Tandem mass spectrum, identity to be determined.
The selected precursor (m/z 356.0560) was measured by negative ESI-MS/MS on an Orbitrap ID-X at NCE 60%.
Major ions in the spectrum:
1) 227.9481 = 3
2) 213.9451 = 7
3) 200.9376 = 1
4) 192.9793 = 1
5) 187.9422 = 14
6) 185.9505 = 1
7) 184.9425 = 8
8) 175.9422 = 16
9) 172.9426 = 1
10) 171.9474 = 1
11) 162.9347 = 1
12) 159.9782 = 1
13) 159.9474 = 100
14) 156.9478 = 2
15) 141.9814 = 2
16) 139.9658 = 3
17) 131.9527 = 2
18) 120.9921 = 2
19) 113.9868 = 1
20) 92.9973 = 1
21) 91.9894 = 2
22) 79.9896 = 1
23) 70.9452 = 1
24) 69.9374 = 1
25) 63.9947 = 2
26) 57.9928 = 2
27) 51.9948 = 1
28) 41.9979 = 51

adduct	[M-H]-
formula	C15H17Cl2N3O3
smiles	CCCCOc1c(Cl)cc(C(=O)Nc2nonc2CC)cc1Cl
name	4-butoxy-3,5-dichloro-N-(4-ethyl-1,2,5-oxadiazol-3-yl)benzamide
